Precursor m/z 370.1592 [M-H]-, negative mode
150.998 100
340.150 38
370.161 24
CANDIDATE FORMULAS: C20H25N3O2S (-0.7 ppm), C17H23F2N3O4 (+2.2 ppm), C13H25N9S2 (-2.6 ppm), C13H28ClFN5O2P (+3.1 ppm), C17H24ClF2N5 (-6.3 ppm); 69 CHNOPSFCl formulas within 10 ppm
FORMULA: C20H25N3O2S
PRECURSOR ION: C20H24N3O2S-
SMILES: CC(C)C1C(c2ccccc2)CCN1C(=O)Nc1nc2c(s1)COCC2
INSTRUMENT: Bruker timsTOF Pro 2
COLLISION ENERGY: 20/40/60 eV combined
CCS: 198.8
